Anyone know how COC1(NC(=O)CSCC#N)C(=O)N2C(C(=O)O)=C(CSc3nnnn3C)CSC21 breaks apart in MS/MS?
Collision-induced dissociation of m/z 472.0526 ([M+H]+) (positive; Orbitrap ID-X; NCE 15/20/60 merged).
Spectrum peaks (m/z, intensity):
-----
58.0284   13
86.0055   13
110.0056   12
112.0212   13
154.0192   13
156.0112   21
169.0429   25
201.0328   100
215.0485   76
243.0431   12
310.0313   11
328.0416   59
-----
